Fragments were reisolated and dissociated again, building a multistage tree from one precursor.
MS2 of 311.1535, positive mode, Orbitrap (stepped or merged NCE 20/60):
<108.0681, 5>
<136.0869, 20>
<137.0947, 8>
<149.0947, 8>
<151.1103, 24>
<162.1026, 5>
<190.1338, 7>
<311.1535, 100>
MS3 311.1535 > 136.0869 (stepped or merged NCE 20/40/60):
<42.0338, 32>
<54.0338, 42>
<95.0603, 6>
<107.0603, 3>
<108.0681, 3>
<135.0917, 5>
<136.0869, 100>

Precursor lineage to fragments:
C14H23N4O2S+ -(C7H13NO2S)-> C7H10N3+
Q: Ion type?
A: [M+H]+
Q: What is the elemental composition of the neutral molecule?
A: C14H22N4O2S
Q: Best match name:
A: N-[1-(2,6-dimethylpyrimidin-4-yl)piperidin-3-yl]cyclopropanesulfonamide
Q: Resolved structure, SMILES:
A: N1(c2cc(C)nc(C)n2)CCCC(NS(=O)(=O)C2CC2)C1
